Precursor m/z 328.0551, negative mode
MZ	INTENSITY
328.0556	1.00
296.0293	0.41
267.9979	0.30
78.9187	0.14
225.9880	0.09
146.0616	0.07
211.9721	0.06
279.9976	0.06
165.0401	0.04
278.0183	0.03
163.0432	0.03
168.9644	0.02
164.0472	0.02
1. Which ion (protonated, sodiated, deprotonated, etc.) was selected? [M-H]-
2. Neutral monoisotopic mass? 329.0627
3. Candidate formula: C14H20BrNO3
4. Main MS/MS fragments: 296.0293 C13H15BrNO2-; 279.9976 C12H11BrNO2-; 267.9979 C11H11BrNO2-; 225.9880 C9H9BrNO-; 211.9721 C8H7BrNO-; 146.0616 C9H8NO-; 78.9187 Br-
5. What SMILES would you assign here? COCCC(C)(O)CNC(=O)c1ccc(Br)c(C)c1
6. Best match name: 4-bromo-N-(2-hydroxy-4-methoxy-2-methylbutyl)-3-methylbenzamide
7. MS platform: Bruker timsTOF Pro 2
8. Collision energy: 20 eV
9. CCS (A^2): 172.4
